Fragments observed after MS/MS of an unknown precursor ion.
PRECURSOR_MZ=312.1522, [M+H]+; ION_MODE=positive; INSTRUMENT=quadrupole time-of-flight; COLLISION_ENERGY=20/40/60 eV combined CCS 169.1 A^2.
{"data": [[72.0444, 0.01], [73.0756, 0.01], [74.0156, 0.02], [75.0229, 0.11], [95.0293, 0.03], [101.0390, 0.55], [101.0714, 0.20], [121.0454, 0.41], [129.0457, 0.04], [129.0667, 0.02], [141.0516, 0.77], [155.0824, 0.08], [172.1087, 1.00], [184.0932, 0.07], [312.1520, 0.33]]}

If [M+H]+ is correct, the neutral compound is 312.1522 - 1.0073 = 311.1449 Da.
Formula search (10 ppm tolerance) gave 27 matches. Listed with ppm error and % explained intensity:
C15H19F2N3O2 +1.3 ppm, 100%
C10H17N9O3 -1.6 ppm, 99%
C11H26N3O3PS +5.4 ppm, 68%
C11H15F2N9 +9.9 ppm, 67%
Fragment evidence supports C15H19F2N3O2 and C10H17N9O3 equally; accepted formula C15H19F2N3O2 at +1.3 ppm with RDBE 7.
Proposed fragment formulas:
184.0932 C10H12F2N+, loss of C5H8N2O2
172.1087 C7H14N3O2+, loss of C8H6F2
155.0824 C7H11N2O2+, loss of C8H9F2N
141.0516 C8H7F2+, loss of C7H13N3O2
101.0714 C4H9N2O+, loss of C11H11F2NO
101.0390 C8H5+, loss of C7H15F2N3O2
95.0293 C6H4F+, loss of C9H16FN3O2
75.0229 C6H3+, loss of C9H17F2N3O2
Fragmentation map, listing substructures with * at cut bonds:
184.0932 *CN(C)C(C)c1cc(F)ccc1F
172.1087 *N(C)CC(=O)N1CCNC(=O)C1
141.0516 *C(C)c1cc(F)ccc1F
101.0714 *N1CCNC(=O)C1
Hit: 4-(2-{[1-(2,5-difluorophenyl)ethyl](methyl)amino}acetyl)piperazin-2-one, C15H19F2N3O2, CC(c1cc(F)ccc1F)N(C)CC(=O)N1CCNC(=O)C1
